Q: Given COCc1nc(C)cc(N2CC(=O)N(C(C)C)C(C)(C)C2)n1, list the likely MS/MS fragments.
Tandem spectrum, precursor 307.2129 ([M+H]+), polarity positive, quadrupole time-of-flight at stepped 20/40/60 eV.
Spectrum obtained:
82.065 (3), 107.061 (7), 108.081 (3), 127.087 (3), 135.092 (4), 147.092 (3), 148.089 (3), 149.099 (3), 160.089 (3), 166.098 (3), 173.095 (4), 174.102 (3), 175.108 (2), 176.118 (4), 188.119 (4), 208.145 (13), 220.145 (35), 248.140 (3), 265.166 (14), 307.214 (100)
